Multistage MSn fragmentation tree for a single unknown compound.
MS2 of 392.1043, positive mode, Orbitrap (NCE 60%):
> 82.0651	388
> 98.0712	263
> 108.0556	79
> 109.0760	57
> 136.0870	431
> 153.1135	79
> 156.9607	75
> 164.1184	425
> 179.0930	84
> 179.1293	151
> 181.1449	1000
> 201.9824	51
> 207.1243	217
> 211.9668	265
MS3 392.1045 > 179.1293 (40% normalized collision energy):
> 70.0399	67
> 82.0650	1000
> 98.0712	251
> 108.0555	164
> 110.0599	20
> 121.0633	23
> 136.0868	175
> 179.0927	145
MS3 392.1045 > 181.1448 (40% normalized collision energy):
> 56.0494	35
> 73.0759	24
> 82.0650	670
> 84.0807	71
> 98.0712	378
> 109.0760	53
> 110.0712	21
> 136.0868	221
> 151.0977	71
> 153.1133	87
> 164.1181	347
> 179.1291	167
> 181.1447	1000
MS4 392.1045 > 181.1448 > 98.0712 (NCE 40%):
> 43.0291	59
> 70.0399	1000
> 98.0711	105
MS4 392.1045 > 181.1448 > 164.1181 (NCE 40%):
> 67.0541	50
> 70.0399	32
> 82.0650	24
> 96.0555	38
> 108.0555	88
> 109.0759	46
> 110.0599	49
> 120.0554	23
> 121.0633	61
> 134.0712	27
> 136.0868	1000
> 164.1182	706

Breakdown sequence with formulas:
C18H20Cl2N5O+ -(C9H5Cl2NO)-> C9H15N4+
C18H20Cl2N5O+ -(C9H3Cl2NO)-> C9H17N4+ -(C5H9N)-> C4H8N3+
C18H20Cl2N5O+ -(C9H3Cl2NO)-> C9H17N4+ -(H3N)-> C9H14N3+
Question: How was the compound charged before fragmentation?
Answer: [M+H]+
Question: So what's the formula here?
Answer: C18H19Cl2N5O
Question: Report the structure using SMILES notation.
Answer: CCn1cnnc1C1CCN(C(=O)c2cc3c(Cl)c(Cl)ccc3[nH]2)CC1
